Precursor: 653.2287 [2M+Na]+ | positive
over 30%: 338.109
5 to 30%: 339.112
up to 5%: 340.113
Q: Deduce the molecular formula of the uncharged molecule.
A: C14H16F3N3O2
Q: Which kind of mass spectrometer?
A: Bruker timsTOF Pro 2
Q: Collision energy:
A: 40 eV
Q: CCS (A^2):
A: 233.6
